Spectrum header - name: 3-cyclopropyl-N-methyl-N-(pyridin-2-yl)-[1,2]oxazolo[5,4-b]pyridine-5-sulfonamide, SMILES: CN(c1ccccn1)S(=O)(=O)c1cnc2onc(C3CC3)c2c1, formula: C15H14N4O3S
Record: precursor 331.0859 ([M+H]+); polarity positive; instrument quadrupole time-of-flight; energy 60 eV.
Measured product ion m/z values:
78.035 7 C5H4N+
79.043 100 C5H5N+
80.050 62 C5H6N+
107.061 48 C6H7N2+
108.069 15 C6H8N2+
